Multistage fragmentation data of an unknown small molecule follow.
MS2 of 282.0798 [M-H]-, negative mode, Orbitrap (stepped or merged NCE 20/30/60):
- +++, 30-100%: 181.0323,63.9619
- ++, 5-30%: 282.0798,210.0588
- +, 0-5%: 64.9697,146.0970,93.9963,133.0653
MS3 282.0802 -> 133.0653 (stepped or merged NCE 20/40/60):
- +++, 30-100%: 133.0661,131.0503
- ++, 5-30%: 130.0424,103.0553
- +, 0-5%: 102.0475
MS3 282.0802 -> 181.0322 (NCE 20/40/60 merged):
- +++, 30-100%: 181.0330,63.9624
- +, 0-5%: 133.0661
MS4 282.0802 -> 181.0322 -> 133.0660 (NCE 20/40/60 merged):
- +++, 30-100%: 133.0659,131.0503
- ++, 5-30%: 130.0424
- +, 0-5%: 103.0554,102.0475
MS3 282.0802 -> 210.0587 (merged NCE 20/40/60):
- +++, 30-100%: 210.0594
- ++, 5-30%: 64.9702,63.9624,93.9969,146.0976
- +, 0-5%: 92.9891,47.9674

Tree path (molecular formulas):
C13H16NO4S- -(C4H7NO2)-> C9H9O2S- -(OS)-> C9H9O-
C13H16NO4S- -(C3H4O2)-> C10H12NO2S-
Deduce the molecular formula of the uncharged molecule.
C13H17NO4S
Output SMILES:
CC(C(=O)O)N(C)S(=O)(=O)c1ccc2c(c1)CCC2
